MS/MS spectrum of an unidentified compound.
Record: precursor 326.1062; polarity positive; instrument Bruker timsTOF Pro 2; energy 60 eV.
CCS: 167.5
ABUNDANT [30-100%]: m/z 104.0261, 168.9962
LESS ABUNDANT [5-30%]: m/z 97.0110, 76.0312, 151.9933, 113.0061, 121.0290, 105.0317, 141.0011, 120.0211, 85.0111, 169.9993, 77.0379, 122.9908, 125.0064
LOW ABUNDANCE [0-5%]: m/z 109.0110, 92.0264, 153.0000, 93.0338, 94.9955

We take [M+H]+, so the intact neutral weighs 326.1062 - 1.0073 = 325.0989 Da.
Neutral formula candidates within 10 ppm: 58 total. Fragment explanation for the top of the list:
C15H19NO5S +1.6 ppm, 92%
C17H16N3O2P +2.8 ppm, 65%
C9H20N5O4PS +4.8 ppm, 95%
C13H16FN5O2S -6.0 ppm, 69%
Tie-break: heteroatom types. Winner C15H19NO5S (+1.6 ppm, RDBE 7); runner-up C9H20N5O4PS needs more element kinds.
Product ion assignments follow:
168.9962 C7H5O3S+, loss of C8H15NO2
151.9933 C7H4O2S+, loss of C8H16NO3
141.0011 C6H5O2S+, loss of C9H15NO3
125.0064 C6H5OS+, loss of C9H15NO4
122.9908 C6H3OS+, loss of C9H17NO4
113.0061 C5H5OS+, loss of C10H15NO4
104.0261 C7H4O+, loss of C8H16NO4S
97.0110 C5H5S+, loss of C10H15NO5
76.0312 C6H4+, loss of C9H16NO5S
Parts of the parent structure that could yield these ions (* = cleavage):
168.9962 *C(=O)c1ccccc1S(*)(=O)=O
141.0011 *c1ccccc1S(*)(=O)=O
104.0261 *C(=O)c1ccccc1*
76.0312 *c1ccccc1*
We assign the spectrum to 1-[2-(propane-2-sulfonyl)benzoyl]pyrrolidine-3-carboxylic acid, formula C15H19NO5S, SMILES CC(C)S(=O)(=O)c1ccccc1C(=O)N1CCC(C(=O)O)C1.
